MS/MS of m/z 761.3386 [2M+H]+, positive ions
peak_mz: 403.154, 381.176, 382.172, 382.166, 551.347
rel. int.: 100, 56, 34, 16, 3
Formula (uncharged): C21H21FN4O2
Which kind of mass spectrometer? Bruker timsTOF Pro 2
Energy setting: 20 eV
CCS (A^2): 254.4
